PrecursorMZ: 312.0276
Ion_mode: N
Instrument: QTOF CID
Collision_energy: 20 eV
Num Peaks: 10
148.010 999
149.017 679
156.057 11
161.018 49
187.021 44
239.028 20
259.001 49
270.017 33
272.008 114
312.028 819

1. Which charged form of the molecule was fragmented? [M-H]-
2. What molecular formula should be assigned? C15H11N3OS2
3. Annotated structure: c1(SCc2ncc(-c3cccs3)o2)nc2ccccc2[nH]1
4. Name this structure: 2-({[5-(thiophen-2-yl)-1,3-oxazol-2-yl]methyl}sulfanyl)-1H-1,3-benzodiazole
